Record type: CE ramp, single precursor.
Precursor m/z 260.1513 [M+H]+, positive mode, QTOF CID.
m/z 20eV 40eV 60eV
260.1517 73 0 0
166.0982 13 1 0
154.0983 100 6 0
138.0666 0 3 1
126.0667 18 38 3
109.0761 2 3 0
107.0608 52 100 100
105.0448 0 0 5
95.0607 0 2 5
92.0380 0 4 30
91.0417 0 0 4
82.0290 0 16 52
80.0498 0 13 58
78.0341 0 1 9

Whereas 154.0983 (C7H12N3O+) is the most intense fragment under gentle conditions, 107.0608 (C6H7N2+) prevails under harsh ones.
Fragments	166.0982 C8H12N3O+, 154.0983 C7H12N3O+, 126.0667 C5H8N3O+, 107.0608 C6H7N2+, 92.0380 C5H4N2+, 80.0498 C5H6N+
Formula	C13H17N5O
Smiles	N(C)(Cc1ccc(N)nc1)c1cc(OCC)ncn1
